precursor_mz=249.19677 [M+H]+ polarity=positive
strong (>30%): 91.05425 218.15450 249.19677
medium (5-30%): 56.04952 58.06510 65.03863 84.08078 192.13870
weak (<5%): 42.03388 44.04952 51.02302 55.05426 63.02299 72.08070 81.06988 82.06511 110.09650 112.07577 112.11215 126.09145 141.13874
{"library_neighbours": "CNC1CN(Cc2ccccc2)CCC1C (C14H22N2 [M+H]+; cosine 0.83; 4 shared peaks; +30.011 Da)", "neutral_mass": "248.1889", "candidate_formulas": "C12H25FN2O2 (-2.1 ppm), C15H24N2O (+2.5 ppm), C13H29O2P (-4.1 ppm), C14H29ClO (-4.8 ppm)", "formula": "C15H24N2O", "fragments": "218.15450 C14H20NO+; 91.05425 C7H7+; 65.03863 C5H5+", "neutral_losses": "CH5N (methylamine) to 218.15450", "diagnostic_ions": "91.05425 = benzyl/tropylium, 84.08078 = tetrahydropyridinium (piperidine type)", "smiles": "c1ccccc1COC1CCN(CCNC)CC1", "instrument": "Orbitrap ID-X, MSn scans merged into one pseudo-MS2", "collision_energy": "merged NCE 20/30/40/60"}
